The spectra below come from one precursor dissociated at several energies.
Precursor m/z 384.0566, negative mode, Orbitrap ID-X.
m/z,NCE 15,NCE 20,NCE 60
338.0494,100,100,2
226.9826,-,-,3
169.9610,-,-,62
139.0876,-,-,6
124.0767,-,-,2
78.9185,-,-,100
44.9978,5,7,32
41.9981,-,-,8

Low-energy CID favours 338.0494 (C14H17BrN3O2-), whereas high-energy CID favours 78.9185 (Br-).
{"adduct": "[M+HCOO]-", "fragments": "338.0494 C14H17BrN3O2-, 169.9610 C6H5BrN-, 78.9185 Br-", "formula": "C14H18BrN3O2", "smiles": "NC(=O)C1CCN(CC(=O)Nc2ccc(Br)cc2)CC1"}
